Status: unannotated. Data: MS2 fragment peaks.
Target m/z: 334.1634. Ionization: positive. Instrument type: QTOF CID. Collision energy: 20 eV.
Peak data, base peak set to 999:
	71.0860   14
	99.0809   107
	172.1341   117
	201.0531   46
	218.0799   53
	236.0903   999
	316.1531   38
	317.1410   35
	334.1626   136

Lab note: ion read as [M+H]+, so M = 334.1634 - 1.0073 = 333.1561 Da.
Formula: C16H22F3NO3, +2.8 ppm, RDBE 5 (one of 38 candidates at 10 ppm).
Working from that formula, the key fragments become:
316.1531 C16H21F3NO2+, loss of water (H2O)
236.0903 C10H13F3NO2+, loss of C6H10O
218.0799 C10H11F3NO+, loss of C6H12O2
201.0531 C10H8F3O+, loss of C6H15NO2
172.1341 C9H18NO2+, loss of C7H5F3O
99.0809 C6H11O+, loss of C10H12F3NO2
The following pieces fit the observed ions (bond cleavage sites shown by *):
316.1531 *C(CNC(=O)CC(C)(C)C)COc1ccc(C(F)(F)F)cc1
236.0903 *NCC(O)COc1ccc(C(F)(F)F)cc1
218.0799 *NCC(*)COc1ccc(C(F)(F)F)cc1
201.0531 *CC(*)COc1ccc(C(F)(F)F)cc1
Confirmed: C(C(=O)NCC(O)COc1ccc(C(F)(F)F)cc1)C(C)(C)C (C16H22F3NO3).
